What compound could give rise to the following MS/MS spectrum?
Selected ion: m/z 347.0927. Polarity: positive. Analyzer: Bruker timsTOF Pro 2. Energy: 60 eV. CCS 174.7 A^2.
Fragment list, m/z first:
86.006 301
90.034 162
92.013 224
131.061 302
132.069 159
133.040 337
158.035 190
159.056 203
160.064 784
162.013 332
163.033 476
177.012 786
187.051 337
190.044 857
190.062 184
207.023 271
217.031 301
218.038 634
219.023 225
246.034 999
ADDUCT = [M+H]+
FORMULA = C14H14N6O3S
SMILES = COC(=O)c1cc(C)nc2nc(SCCn3cncn3)[nH]c(=O)c12
NAME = methyl 7-methyl-4-oxo-2-{[2-(1H-1,2,4-triazol-1-yl)ethyl]sulfanyl}-3H,4H-pyrido[2,3-d]pyrimidine-5-carboxylate
